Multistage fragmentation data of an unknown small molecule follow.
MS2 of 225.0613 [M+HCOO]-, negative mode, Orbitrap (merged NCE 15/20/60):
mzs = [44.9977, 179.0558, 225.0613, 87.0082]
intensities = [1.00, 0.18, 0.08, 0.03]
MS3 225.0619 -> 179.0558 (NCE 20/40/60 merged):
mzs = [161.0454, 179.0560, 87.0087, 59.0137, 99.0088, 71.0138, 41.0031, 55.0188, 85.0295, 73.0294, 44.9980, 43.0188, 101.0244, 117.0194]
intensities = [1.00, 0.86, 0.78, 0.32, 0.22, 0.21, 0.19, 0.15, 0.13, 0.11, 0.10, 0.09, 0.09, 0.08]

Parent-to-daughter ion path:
C7H13O8- -(CH2O2)-> C6H11O6-
What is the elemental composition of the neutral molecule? C6H12O6
Suggested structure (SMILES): OC1C(O)C(O)C(O)C(O)C1O
Compound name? inositol
Where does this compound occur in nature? Glycine max, Pisum sativum and others
